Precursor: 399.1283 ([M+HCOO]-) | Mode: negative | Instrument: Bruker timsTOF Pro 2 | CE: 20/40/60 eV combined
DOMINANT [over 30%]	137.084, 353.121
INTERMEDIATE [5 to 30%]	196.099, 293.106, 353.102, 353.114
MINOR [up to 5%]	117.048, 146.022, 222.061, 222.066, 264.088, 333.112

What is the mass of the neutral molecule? 354.1304. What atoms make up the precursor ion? C17H18F3N4O4-. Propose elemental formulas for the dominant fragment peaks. 353.121 C16H16F3N4O2-, 222.066 C13H8N3O-. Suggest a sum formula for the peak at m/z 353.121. C16H16F3N4O2-. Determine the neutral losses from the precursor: CH2O2 (formic acid from the adduct) to 353.121. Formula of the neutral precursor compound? C16H17F3N4O2. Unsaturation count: 9. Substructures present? amide; pyridine; piperidine; imidazole; trifluoromethyl. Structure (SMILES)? CC(=O)NC1CCC(C(F)(F)F)N(C(=O)c2cn3ccccc3n2)C1.
